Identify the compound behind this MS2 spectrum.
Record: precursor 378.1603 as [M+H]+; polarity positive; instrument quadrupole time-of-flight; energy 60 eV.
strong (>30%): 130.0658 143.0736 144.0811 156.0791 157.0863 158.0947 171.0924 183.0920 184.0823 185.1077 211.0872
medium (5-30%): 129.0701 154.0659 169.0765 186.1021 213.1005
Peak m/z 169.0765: C11H9N2+
What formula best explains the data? C17H23N5O3S
Structure, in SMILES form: CCCNC(=O)c1nnn(-c2cccc3c2CCN(S(C)(=O)=O)C3)c1C
